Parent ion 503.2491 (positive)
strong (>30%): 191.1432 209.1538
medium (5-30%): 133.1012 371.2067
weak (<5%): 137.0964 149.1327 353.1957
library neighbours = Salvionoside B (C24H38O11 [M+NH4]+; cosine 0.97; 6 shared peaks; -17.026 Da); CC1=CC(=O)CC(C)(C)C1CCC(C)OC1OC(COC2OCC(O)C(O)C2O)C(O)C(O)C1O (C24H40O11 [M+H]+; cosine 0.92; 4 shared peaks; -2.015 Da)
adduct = [M+H]+
candidate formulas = C27H39N2O3PS (-0.2 ppm), C24H38O11 (+0.8 ppm), C22H43FO7S2 (-3.2 ppm); 117 CHNOPSFCl formulas within 5 ppm
formula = C24H38O11
precursor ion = C24H39O11+
fragments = 371.2067 C19H31O7+; 209.1538 C13H21O2+; 191.1432 C13H19O+; 133.1012 C10H13+
class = Lipids and lipid-like molecules > Fatty Acyls > Fatty acyl glycosides
np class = Terpenoids; Apocarotenoids; Megastigmanes
groups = ketone; alcohol; glycoside
smiles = CC1=CC(=O)CC(C)(C)C1C=CC(C)OC1OC(COC2OCC(O)C(O)C2O)C(O)C(O)C1O
name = Eriojaposide A
reported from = Eriobotrya japonica
instrument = Orbitrap ID-X
collision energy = 15% (normalized)
